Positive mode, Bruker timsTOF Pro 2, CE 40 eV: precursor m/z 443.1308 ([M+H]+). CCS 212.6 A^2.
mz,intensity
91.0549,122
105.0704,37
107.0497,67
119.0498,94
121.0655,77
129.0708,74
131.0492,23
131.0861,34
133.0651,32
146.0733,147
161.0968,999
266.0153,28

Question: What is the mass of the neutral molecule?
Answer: 442.1230
Question: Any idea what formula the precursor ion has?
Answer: C22H24ClN4O2S+
Question: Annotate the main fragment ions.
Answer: 161.0968 C11H13O+, 119.0498 C8H7O+, 91.0549 C7H7+
Question: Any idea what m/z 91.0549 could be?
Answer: C7H7+
Question: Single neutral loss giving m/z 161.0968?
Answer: C11H11ClN4OS
Question: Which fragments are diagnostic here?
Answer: 91.0549 = benzyl/tropylium
Question: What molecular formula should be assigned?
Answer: C22H23ClN4O2S
Question: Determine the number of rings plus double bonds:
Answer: 13
Question: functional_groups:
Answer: amide; methoxy; thioether; benzene ring; aryl chloride
Question: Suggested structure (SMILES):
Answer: C(Sc1nnc(-c2ccc(Cl)cc2)n1C)C(=O)NC(c1ccc(OC)cc1)C1CC1
